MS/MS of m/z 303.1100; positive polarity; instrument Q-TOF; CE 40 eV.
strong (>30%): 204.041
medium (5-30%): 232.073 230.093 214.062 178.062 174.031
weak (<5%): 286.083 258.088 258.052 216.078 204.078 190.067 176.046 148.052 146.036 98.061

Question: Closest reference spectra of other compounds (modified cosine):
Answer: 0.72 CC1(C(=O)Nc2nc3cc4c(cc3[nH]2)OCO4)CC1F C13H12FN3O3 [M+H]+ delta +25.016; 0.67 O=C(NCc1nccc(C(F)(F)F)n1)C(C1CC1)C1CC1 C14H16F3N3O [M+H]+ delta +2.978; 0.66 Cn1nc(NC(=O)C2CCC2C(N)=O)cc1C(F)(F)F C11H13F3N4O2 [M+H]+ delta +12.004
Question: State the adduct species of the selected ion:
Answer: [M+H]+
Question: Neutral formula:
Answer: C14H14N4O4
Question: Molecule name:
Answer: N1-{4,6-dioxa-10,12-diazatricyclo[7.3.0.0,3,7]dodeca-1,3(7),8,10-tetraen-11-yl}cyclobutane-1,2-dicarboxamide
Question: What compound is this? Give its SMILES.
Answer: c12cc3c(cc1[nH]c(NC(=O)C1CCC1C(N)=O)n2)OCO3
